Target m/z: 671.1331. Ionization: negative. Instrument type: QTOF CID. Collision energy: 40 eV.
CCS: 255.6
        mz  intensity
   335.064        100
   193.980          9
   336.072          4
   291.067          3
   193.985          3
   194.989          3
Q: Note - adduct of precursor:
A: [2M-H]-
Q: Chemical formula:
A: C16H17ClN2O2S
Q: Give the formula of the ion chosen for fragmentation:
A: C32H33Cl2N4O4S2-
